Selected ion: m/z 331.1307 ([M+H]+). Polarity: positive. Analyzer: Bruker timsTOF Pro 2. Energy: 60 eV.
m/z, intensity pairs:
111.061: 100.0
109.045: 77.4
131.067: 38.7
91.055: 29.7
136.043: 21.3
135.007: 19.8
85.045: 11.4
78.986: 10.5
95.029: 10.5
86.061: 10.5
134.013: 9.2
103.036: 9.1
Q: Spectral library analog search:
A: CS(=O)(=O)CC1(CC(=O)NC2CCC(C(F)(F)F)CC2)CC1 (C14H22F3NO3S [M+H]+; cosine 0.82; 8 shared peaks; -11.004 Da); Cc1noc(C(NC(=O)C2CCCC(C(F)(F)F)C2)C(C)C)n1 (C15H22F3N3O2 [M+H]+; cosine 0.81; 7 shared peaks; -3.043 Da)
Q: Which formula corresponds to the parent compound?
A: C12H21F3N2O3S
Q: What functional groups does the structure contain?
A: amide; sulfonamide; trifluoromethyl
Q: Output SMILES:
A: O=S(C)(=O)NC(C)(C)C(=O)NC1CCC(C(F)(F)F)CC1
